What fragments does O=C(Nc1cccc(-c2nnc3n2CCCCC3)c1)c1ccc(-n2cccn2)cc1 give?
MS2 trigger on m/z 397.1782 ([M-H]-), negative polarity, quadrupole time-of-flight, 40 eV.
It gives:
m/z (Th) | norm. int. | ion
---: | ---: | ---:
397.180 | 100 | C23H21N6O-
143.062 | 66 | C9H7N2-
253.111 | 25 | C14H13N4O-
225.115 | 24 | C13H13N4-
223.099 | 14 | C13H11N4-
198.055 | 5 | C10H6N4O-
197.084 | 3 | C11H9N4-
235.099 | 2 | C14H11N4-
CCS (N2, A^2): 208.1
